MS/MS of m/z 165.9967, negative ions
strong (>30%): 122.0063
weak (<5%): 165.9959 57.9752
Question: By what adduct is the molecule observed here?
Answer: [M-H]-
Question: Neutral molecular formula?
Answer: C7H5NO2S
Question: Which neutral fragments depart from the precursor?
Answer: CO2 (carbon dioxide) to 122.0063
Question: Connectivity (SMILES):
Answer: O=C(O)c1cc2ccsc2[nH]1
Question: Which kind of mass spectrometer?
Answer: Orbitrap ID-X
Question: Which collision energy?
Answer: NCE 30
